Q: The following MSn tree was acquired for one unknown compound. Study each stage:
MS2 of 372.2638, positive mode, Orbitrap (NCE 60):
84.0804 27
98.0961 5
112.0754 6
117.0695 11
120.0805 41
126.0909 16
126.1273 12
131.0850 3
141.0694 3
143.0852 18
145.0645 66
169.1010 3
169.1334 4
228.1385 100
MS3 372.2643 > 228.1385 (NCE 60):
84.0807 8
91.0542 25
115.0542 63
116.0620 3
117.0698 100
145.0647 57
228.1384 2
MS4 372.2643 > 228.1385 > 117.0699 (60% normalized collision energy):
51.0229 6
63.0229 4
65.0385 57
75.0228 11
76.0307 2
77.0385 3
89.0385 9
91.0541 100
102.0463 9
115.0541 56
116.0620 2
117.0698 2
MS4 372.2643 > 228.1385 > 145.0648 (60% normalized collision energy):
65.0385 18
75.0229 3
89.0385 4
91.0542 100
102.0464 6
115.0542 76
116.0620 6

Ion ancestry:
C22H34N3O2+ -(C7H16N2O)-> C15H18NO+ -(C6H9NO)-> C9H9+
C22H34N3O2+ -(C7H16N2O)-> C15H18NO+ -(C5H9N)-> C10H9O+
Q: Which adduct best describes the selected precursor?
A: [M+H]+
Q: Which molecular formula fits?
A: C22H33N3O2
Q: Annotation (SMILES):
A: CC(=O)NC(CC(=O)N1CCCC1CN1CCCCC1)c1ccc(C)cc1
